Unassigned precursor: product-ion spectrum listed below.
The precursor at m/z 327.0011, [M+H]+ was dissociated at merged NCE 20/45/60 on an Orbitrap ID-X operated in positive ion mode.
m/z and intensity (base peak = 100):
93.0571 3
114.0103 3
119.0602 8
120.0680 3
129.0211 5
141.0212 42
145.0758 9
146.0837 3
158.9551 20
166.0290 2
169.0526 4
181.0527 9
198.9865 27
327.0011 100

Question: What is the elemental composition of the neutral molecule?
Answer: C12H12BrClN4
Question: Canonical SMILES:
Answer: Clc1cnccc1N1CC(Cn2cc(Br)cn2)C1
